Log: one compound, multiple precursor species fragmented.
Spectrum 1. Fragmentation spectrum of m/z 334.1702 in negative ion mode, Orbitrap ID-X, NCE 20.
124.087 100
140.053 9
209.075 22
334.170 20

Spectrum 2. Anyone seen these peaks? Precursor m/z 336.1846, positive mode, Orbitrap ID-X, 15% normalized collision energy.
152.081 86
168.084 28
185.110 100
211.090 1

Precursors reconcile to 335.1775 from 334.1702 as [M-H]-; 335.1773 from 336.1846 as [M+H]+.
formula: C16H25N5OS
fragments: from the [M-H]- precursor, 209.075 C10H13N2OS-; 140.053 C7H10NS-; 124.087 C6H10N3-
smiles: CCc1cc(NC(=O)NC(C)c2nc(C(C)(C)C)cs2)n(C)n1
